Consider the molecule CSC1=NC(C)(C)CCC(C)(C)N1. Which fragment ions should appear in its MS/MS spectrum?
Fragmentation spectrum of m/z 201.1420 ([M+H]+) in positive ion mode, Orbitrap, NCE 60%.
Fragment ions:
41.038(0.25) [C3H5+]
43.029(0.73) [CH3N2+]
55.054(0.45) [C4H7+]
57.070(0.03) [C4H9+]
67.054(0.03) [C5H7+]
69.069(1.00) [C5H9+]
74.006(0.84) [C2H4NS+]
83.085(0.03)
91.032(0.78) [C2H7N2S+]
97.007(0.05)
